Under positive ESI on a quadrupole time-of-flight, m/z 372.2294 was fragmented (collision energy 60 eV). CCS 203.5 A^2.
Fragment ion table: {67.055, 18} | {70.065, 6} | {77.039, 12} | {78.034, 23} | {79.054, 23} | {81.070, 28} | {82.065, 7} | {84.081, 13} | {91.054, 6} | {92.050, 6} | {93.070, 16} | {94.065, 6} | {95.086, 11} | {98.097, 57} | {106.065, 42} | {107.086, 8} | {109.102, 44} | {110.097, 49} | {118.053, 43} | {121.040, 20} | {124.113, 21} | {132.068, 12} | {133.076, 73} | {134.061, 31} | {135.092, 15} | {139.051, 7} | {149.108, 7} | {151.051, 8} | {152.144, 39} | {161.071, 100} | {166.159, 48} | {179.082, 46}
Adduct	[M+H]+
Formula	C21H29N3O3
Groups	ester; amide; pyridine; piperidine
Smiles	C1CCCC2C1C(C)CCN2C(=O)COC(=O)c1ccc(NC2CC2)nc1
